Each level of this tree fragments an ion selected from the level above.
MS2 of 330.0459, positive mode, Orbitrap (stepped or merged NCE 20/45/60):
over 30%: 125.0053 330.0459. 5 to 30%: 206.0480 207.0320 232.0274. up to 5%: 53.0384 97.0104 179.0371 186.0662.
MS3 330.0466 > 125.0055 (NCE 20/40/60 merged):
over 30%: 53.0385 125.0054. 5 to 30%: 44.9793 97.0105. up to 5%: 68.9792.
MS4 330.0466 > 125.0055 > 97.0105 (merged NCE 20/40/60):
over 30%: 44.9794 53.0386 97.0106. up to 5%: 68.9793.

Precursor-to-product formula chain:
C16H13ClN3OS+ -(C10H8ClN3)-> C6H5OS+ -(CO)-> C5H5S+
ADDUCT	[M+H]+
FORMULA	C16H12ClN3OS
SMILES	Cc1ccc(C(=O)Nc2cnc(-c3cccc(Cl)c3)nc2)s1
